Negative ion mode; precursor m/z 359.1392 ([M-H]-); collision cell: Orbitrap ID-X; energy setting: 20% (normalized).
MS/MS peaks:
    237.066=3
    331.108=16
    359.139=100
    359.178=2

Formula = C22H20N2O3
Fragments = 331.108 C20H15N2O3-
Smiles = c1ccc(C(=O)Nc2cccc(NC(=O)c3ccccc3OCC)c2)cc1
